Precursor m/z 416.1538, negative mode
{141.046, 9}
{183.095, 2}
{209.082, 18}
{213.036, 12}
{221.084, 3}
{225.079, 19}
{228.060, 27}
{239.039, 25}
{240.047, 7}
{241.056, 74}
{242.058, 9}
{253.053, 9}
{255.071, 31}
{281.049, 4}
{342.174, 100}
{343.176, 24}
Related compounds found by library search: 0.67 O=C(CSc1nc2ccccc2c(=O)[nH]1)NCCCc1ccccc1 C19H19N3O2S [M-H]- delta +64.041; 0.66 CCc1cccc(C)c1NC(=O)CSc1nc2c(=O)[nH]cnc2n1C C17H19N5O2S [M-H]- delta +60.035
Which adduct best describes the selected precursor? [M-H]-
What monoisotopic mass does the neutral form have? 417.1623
Formulas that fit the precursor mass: C23H23N5OS (-3.0 ppm), C12H28FN7O4S2 (-4.2 ppm), C14H25F6NO6 (+5.9 ppm), C17H31ClF2NO4P (-8.8 ppm); 129 CHNOPSFCl formulas within 10 ppm
Write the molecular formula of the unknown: C23H23N5OS
Which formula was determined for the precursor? C23H22N5OS-
Does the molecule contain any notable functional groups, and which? amide; thioether; benzene ring; pyrazole; pyrimidine
Structure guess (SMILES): Cc1cc(C)c(NC(=O)CSc2nc(C)nc3c2cnn3-c2ccccc2)c(C)c1
What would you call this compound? 2-({6-methyl-1-phenyl-1H-pyrazolo[3,4-d]pyrimidin-4-yl}sulfanyl)-N-(2,4,6-trimethylphenyl)acetamide
Instrument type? Bruker timsTOF Pro 2
Collision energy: 40 eV
Collision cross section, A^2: 209.6
